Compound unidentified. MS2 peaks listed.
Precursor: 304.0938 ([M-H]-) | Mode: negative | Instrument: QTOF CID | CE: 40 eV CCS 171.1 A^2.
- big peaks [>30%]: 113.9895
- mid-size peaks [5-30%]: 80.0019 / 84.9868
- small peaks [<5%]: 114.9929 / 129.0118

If [M-H]- is correct, the neutral compound is 304.0938 + 1.0073 = 305.1011 Da.
Within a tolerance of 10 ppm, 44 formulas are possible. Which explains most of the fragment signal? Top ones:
C12H17F2N3O2S +0.4 ppm, 100%
C9H16ClN7O3 +2.5 ppm, 100%
C12H20NO6P -5.7 ppm, 100%
C13H20ClNO5 -6.3 ppm, 100%
Fragment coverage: C12H17F2N3O2S equals C9H16ClN7O3. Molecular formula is C12H17F2N3O2S (+0.4 ppm, RDBE 5).
Fragment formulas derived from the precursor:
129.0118 C4H5N2OS-, loss of C8H11F2NO
113.9895 C3H2N2OS-, loss of C9H14F2NO
84.9868 C2HN2S-, loss of C10H15F2NO2
Answer: C12H17F2N3O2S, COc1cnc(NC(=O)NCCC2CCC(F)(F)C2)s1
